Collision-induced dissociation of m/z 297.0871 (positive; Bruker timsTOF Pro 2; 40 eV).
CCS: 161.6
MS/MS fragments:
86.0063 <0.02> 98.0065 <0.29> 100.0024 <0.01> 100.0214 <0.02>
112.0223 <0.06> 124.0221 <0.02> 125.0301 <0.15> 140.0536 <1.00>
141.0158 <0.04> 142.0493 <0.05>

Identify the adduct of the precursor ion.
[M+H]+
Elemental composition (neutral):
C14H14F2N2OS
Annotated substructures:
amide; benzene ring; thiazole; aryl fluoride
Structure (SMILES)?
CCC(C)(NC(=O)c1cc(F)ccc1F)c1nccs1
